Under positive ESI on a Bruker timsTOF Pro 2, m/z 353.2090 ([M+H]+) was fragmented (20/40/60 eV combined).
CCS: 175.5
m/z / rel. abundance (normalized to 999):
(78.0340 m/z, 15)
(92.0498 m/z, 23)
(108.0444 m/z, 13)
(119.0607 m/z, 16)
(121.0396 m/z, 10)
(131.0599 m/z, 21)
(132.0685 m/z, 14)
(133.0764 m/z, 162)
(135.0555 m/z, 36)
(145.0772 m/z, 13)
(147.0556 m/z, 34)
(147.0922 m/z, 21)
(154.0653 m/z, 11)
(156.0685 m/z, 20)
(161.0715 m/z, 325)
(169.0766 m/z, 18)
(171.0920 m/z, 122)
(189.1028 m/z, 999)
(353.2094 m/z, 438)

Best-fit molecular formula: C19H24N6O. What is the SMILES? O=C(c1cccnc1N1CCCCC1)N1CCN(c2cccnn2)CC1.
